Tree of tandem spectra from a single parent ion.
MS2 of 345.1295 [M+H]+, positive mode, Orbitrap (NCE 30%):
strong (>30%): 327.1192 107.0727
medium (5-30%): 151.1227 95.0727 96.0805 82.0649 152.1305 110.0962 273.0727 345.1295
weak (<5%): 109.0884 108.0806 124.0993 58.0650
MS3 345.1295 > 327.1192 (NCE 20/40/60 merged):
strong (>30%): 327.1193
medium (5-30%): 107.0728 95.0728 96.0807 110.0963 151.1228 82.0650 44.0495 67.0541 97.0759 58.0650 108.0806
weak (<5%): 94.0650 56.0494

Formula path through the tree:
C15H25N2O3S2+ -(H2O)-> C15H23N2O2S2+
formula: C15H24N2O3S2
smiles: CCc1ccc(S(=O)(=O)N2CCN(CC(O)C3CC3)CC2)s1
